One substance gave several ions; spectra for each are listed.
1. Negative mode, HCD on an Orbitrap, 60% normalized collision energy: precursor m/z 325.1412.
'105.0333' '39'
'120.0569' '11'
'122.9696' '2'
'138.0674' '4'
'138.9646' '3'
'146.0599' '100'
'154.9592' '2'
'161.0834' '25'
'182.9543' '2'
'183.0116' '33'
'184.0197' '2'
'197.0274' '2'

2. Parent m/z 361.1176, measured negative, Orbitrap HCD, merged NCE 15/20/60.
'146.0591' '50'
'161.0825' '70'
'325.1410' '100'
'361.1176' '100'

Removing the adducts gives 326.1485 from 325.1412 as [M-H]-; 326.1482 from 361.1176 as [M+Cl]-.
{"formula": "C16H18N6O2", "fragments": "from the [M-H]- precursor, 161.0834 C8H9N4-; 146.0599 C7H6N4-; 138.0674 C6H8N3O-; 120.0569 C6H6N3-", "smiles": "C(=O)(NCc1cccnc1OC)Nc1cnc2c(c1)c(C)nn2C"}
